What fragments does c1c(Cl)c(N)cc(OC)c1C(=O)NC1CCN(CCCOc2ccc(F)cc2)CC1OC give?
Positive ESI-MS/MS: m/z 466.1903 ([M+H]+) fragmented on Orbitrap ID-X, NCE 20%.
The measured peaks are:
184.0161 <1.00>, 234.1292 <0.28>, 466.1902 <0.16>
